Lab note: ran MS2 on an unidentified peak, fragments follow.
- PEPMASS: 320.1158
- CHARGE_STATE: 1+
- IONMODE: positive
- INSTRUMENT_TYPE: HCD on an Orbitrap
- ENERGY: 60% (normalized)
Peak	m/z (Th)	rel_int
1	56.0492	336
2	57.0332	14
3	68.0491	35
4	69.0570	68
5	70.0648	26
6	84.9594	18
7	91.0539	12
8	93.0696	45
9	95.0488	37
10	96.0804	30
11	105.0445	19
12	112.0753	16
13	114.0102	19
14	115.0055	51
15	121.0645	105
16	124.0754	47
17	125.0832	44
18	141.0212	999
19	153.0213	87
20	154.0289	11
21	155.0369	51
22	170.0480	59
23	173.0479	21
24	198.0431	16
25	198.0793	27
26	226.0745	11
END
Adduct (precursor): [M+H]+
From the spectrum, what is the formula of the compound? C16H18ClN3O2
Proposed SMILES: CC(Oc1ccccc1)C(=O)N1CC(Cn2cc(Cl)cn2)C1
